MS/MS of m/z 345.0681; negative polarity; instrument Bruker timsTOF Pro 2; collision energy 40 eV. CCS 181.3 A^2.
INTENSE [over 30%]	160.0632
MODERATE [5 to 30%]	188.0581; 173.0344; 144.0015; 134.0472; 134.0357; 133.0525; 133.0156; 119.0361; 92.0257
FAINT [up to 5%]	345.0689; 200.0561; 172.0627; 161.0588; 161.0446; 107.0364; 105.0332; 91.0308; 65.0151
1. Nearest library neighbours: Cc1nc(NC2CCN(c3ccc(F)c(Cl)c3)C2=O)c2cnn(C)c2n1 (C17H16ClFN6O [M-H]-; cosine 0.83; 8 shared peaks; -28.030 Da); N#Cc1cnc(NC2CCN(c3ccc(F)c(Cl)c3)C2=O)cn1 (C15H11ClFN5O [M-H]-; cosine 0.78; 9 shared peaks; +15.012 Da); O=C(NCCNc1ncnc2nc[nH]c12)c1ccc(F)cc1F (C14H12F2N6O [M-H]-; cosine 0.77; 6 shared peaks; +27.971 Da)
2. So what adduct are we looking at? [M-H]-
3. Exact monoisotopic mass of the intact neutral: 346.0745
4. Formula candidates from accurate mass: C11H21F2N2O2PS2 (+1.1 ppm), C12H15FN4O5S (+1.9 ppm), C15H12ClFN6O (+2.5 ppm), C14H13F3N2O5 (-6.6 ppm); 113 CHNOPSFCl formulas within 10 ppm
5. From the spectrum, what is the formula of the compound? C15H12ClFN6O
6. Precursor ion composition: C15H11ClFN6O-
7. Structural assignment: O=C1C(Nc2ncnc3[nH]ncc23)CCN1c1ccc(F)c(Cl)c1
